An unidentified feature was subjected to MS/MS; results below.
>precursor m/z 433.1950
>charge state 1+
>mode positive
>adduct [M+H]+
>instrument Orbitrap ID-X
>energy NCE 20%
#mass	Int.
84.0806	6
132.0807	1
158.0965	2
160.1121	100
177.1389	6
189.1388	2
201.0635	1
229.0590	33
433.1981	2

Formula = C21H23F3N6O
Name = Vofopitant
Smiles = c1(-n2nnnc2C(F)(F)F)ccc(OC)c(CNC2CCCNC2c2ccccc2)c1
